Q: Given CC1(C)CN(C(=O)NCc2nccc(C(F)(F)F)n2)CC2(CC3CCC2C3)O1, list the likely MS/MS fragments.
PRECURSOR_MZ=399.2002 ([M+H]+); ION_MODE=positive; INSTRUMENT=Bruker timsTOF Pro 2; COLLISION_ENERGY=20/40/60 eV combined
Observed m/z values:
79.055 18
107.087 15
125.097 9
178.160 49
196.171 10
204.039 13
381.191 57
399.202 100
